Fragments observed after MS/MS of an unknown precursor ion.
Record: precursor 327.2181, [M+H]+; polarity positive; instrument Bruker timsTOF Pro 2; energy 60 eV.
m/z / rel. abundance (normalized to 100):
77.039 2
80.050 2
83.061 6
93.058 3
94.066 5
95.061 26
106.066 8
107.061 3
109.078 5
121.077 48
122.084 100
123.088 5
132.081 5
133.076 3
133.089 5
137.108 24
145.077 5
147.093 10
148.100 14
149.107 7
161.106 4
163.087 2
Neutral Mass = 326.2107
Precursor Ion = C19H27N4O+
Fragments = 149.107 C9H13N2+; 148.100 C9H12N2+; 147.093 C9H11N2+; 137.108 C8H13N2+; 122.084 C7H10N2+; 121.077 C7H9N2+; 106.066 C7H8N+; 83.061 C4H7N2+
Formula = C19H26N4O
Rdbe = 9
Groups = amide; aniline nitrogen; benzene ring; pyrazole
Smiles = CC(=O)N1CCCc2cc(NCc3c[nH]nc3C(C)(C)C)ccc21
